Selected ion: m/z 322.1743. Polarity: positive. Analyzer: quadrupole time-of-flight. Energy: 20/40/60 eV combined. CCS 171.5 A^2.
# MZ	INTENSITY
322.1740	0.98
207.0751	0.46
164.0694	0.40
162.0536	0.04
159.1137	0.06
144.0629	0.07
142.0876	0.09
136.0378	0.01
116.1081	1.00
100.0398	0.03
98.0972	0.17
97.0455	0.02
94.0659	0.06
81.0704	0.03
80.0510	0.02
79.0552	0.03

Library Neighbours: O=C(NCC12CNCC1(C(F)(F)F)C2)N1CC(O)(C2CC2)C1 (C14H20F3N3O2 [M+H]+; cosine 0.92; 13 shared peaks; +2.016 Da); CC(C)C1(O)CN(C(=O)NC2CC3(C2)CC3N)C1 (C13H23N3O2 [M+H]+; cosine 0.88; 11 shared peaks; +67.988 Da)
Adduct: [M+H]+
Neutral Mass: 321.1664
Formula: C14H22F3N3O2
Rdbe: 4
Smiles: CC(C)C1(O)CN(C(=O)NCC23CNCC2(C(F)(F)F)C3)C1
